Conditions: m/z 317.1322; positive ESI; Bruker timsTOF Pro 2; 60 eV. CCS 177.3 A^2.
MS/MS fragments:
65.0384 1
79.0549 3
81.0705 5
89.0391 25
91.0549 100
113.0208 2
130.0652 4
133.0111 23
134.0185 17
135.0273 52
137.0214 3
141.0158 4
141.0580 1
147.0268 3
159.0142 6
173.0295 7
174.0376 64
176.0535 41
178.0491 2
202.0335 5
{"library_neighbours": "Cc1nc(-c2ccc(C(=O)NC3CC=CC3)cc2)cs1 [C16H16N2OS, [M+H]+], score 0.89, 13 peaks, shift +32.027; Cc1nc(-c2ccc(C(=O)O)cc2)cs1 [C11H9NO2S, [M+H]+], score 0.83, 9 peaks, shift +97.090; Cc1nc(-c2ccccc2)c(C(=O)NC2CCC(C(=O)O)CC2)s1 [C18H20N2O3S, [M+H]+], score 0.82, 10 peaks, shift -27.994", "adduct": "[M+H]+", "formula": "C17H20N2O2S", "fragments": "176.0535 C10H10NS+, 174.0376 C10H8NS+, 89.0391 C7H5+", "smiles": "Cc1nc(-c2cccc(C(=O)NC3(C)CCOCC3)c2)cs1"}
